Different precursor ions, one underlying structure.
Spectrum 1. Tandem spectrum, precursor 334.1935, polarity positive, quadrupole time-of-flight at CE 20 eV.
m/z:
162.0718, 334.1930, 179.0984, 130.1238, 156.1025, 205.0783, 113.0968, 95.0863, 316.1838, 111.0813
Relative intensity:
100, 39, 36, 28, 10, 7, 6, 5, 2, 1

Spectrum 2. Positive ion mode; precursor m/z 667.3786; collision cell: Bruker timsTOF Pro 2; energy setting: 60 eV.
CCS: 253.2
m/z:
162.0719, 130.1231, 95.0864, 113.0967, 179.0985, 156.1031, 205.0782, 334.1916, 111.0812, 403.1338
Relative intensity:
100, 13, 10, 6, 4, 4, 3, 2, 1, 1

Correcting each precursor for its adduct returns 333.1862 from 334.1935 as [M+H]+, 333.1857 from 667.3786 as [2M+H]+.
Q: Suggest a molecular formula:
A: C18H24FN3O2
Q: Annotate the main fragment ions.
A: from the [2M+H]+ precursor, 179.0985 C10H12FN2+, 162.0719 C10H9FN+, 130.1231 C7H16NO+, 113.0967 C7H13O+, 95.0864 C7H11+
Q: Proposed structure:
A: CC1CC(CNC(=O)NCCc2c[nH]c3ccc(F)cc23)CCO1
Q: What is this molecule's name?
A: 3-[2-(5-fluoro-1H-indol-3-yl)ethyl]-1-[(2-methyloxan-4-yl)methyl]urea
